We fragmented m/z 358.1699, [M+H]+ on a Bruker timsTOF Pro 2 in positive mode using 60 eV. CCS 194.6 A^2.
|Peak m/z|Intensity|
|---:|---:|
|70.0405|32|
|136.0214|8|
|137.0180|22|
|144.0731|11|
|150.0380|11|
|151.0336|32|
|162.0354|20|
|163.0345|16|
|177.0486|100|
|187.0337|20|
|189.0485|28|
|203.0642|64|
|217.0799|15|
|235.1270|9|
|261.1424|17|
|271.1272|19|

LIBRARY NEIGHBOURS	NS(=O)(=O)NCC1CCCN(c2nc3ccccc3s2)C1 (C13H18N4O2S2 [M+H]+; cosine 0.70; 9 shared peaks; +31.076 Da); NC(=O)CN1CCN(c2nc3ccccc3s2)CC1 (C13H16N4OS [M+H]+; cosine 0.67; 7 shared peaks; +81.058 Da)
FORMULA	C18H23N5OS
FRAGMENTS	203.0642 C11H11N2S+, 177.0486 C9H9N2S+, 151.0336 C7H7N2S+
RDBE	10
GROUPS	amide; nitrile; thiophene
SMILES	CC(C(=O)Nc1sc2c(c1C#N)CCC(C(C)(C)C)C2)n1cncn1
NAME	N-(6-tert-butyl-3-cyano-4,5,6,7-tetrahydro-1-benzothiophen-2-yl)-2-(1H-1,2,4-triazol-1-yl)propanamide
